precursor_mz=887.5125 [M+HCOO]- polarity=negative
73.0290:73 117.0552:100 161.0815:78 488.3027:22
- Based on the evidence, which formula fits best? C43H74N2O14
- Identify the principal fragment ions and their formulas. 488.3027 C28H42NO6-; 161.0815 C7H13O4-; 117.0552 C5H9O3-; 73.0290 C3H5O2-
- Which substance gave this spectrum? Spiramycin
- Write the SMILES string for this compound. COC1C(O)CC(=O)OC(C)CC=CC=CC(OC2CCC(N(C)C)C(C)O2)C(C)CC(CC=O)C1OC1OC(C)C(OC2CC(C)(O)C(O)C(C)O2)C(N(C)C)C1O
- Instrument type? Orbitrap ID-X
- Which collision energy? 20% (normalized)
